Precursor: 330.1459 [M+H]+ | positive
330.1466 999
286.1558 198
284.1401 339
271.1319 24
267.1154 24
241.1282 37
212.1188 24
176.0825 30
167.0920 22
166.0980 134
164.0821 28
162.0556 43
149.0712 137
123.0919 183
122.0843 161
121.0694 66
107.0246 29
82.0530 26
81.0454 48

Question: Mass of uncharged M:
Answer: 329.1376
Question: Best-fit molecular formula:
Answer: C17H19N3O4
Question: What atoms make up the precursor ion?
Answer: C17H20N3O4+
Question: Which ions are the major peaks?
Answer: 286.1558 C16H20N3O2+; 284.1401 C16H18N3O2+; 123.0919 C7H11N2+
Question: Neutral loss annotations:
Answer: CO2 (carbon dioxide) to 286.1558, CH2O2 (formic acid (or H2O + CO)) to 284.1401
Question: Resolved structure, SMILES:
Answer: COc1cccc(C(NC(=O)c2cnc3n2CCCC3)C(=O)O)c1
Question: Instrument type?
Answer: Bruker timsTOF Pro 2
Question: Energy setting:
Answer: 20/40/60 eV combined
Question: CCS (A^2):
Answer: 186.7
